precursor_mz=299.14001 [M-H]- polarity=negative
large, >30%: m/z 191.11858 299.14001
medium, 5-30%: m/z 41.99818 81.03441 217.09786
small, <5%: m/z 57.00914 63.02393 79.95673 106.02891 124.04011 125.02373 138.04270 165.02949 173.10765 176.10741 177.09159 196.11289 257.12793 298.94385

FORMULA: C17H20N2O3
RDBE: 9
GROUPS: amide, benzene ring, furan
SMILES: C(=O)(NNC(=O)c1ccoc1C)c1ccc(C(C)(C)C)cc1
INSTRUMENT: Orbitrap ID-X, MSn scans merged into one pseudo-MS2
COLLISION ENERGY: merged NCE 20/40/45/60
